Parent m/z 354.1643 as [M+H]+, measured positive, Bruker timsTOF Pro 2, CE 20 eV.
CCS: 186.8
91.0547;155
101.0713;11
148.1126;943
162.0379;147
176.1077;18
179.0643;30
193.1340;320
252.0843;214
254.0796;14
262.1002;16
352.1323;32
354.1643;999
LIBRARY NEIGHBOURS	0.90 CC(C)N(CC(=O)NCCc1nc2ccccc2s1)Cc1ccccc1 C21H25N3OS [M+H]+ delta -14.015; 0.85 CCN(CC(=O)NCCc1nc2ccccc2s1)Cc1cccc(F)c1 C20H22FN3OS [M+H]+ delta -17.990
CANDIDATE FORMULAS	C20H23N3OS (+2.4 ppm), C19H25ClFNO2 (+3.5 ppm), C15H23F4N3S (+6.1 ppm); 55 CHNOPSFCl formulas within 10 ppm
FORMULA	C20H23N3OS
PRECURSOR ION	C20H24N3OS+
FRAGMENTS	193.1340 C11H17N2O+; 162.0379 C9H8NS+; 148.1126 C10H14N+; 91.0547 C7H7+
SMILES	C(C)N(CC(=O)NCCc1nc2ccccc2s1)Cc1ccccc1
